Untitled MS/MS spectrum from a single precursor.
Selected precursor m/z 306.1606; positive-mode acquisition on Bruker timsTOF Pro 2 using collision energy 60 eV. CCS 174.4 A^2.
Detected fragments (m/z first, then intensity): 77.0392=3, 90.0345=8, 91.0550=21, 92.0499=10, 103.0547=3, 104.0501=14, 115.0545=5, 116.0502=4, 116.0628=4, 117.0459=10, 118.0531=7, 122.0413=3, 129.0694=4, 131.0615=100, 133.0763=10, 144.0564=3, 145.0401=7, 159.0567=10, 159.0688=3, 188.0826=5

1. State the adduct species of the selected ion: [M+H]+
2. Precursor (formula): C19H20N3O+
3. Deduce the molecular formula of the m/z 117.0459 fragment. C7H5N2+
4. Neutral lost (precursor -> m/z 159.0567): C10H13N
5. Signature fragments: 91.0550 = benzyl/tropylium
6. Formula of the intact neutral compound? C19H19N3O
7. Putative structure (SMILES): Cn1cnc2cccc(C(=O)N3CCC(c4ccccc4)C3)c21
